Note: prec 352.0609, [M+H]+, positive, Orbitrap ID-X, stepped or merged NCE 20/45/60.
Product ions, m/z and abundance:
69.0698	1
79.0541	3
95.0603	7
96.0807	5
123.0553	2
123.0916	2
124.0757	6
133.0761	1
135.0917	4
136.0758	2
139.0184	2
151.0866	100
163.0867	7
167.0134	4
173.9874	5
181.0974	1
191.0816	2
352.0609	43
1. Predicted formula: C16H15Cl2N3O2
2. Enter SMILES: O=C(Cn1cnc2c(c1=O)CCCC2)Nc1ccc(Cl)c(Cl)c1
